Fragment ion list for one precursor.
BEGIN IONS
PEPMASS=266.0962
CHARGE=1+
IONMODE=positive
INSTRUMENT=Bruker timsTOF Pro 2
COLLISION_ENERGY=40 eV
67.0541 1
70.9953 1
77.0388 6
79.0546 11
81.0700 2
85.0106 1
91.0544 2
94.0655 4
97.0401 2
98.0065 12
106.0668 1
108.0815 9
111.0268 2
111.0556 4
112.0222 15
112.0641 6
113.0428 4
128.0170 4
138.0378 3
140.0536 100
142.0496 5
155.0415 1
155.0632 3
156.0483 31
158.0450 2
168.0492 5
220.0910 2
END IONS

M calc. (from [M+H]+): 266.0962 - 1.0073 = 265.0889 Da
For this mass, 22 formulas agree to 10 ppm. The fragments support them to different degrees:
C12H15N3O2S +1.6 ppm, 97%
C9H16FN3O3S -2.7 ppm, 100%
C9H13F2N3O4 +5.7 ppm, 99%
In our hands C12H15N3O2S and C9H16FN3O3S covered the product ions equally; we went with C12H15N3O2S (+1.6 ppm, RDBE 7).
Observed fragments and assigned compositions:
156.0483 C7H10NOS+, loss of C5H6N2O
140.0536 C7H10NS+, loss of C5H6N2O2
112.0641 C5H8N2O+, loss of C7H8NOS
112.0222 C5H6NS+, loss of C7H10N2O2
98.0065 C4H4NS+, loss of C8H12N2O2
Matched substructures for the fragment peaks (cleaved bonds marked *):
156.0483 *n1c2c(sc1=O)CCCC2
112.0641 *Cc1nc(CC)no1
Conclusion: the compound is O=c1sc2c(n1Cc1nc(CC)no1)CCCC2, formula C12H15N3O2S.
Isomers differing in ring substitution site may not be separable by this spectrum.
